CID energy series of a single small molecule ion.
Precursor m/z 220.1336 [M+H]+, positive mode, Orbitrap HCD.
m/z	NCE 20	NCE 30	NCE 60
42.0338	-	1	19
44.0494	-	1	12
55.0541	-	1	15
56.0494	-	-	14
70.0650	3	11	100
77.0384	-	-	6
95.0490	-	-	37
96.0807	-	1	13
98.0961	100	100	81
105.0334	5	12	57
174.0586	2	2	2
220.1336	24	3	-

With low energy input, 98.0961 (C6H12N+) is the prominent product ion; with high energy input, 70.0650 (C4H8N+) is.
Fragments: 105.0334 C7H5O+, 98.0961 C6H12N+, 96.0807 C6H10N+, 95.0490 C6H7O+, 70.0650 C4H8N+, 56.0494 C3H6N+, 55.0541 C4H7+, 44.0494 C2H6N+
Formula: C13H17NO2
Smiles: CN1CCCC1COC(=O)c1ccccc1
Name: (S)-UFR2709
